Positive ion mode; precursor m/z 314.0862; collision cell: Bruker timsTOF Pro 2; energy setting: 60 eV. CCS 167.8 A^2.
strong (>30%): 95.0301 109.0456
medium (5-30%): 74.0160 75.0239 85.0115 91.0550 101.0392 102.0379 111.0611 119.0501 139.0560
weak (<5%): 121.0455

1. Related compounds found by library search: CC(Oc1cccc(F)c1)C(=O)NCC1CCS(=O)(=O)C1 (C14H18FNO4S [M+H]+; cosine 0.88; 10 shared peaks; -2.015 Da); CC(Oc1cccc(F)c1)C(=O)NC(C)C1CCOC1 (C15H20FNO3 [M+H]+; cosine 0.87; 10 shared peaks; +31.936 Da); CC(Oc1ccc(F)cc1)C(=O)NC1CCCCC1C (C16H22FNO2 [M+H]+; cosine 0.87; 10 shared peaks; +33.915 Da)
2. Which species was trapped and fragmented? [M+H]+
3. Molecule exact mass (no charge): 313.0784
4. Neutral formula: C14H16FNO4S
5. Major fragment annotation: 139.0560 C8H8FO+, 111.0611 C7H8F+, 109.0456 C7H6F+, 102.0379 C4H8NS+, 95.0301 C6H4F+
6. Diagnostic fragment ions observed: 109.0456 = fluorobenzyl
7. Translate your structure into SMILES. c1(OC(C)C(=O)NC2(C(=O)O)CCSC2)cccc(F)c1
